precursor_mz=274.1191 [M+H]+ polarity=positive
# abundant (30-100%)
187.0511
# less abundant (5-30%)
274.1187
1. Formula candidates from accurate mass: C9H18F3N3OS (-1.6 ppm), C14H15N3O3 (+1.8 ppm), C12H17F2N3S (+2.6 ppm), C12H20NO4P (-4.3 ppm), C10H21ClFNO4 (-9.1 ppm); 25 CHNOPSFCl formulas within 10 ppm
2. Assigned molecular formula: C14H15N3O3
3. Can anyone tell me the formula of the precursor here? C14H16N3O3+
4. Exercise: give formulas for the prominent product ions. 187.0511 C10H7N2O2+
5. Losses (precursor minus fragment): C4H9NO (morpholine) to 187.0511
6. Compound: 7-methyl-3-(morpholine-4-carbonyl)-1,8-naphthyridin-4-ol
7. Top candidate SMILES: O=C(c1cnc2nc(C)ccc2c1O)N1CCOCC1
8. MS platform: Bruker timsTOF Pro 2
9. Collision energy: 20 eV
10. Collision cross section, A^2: 159.6
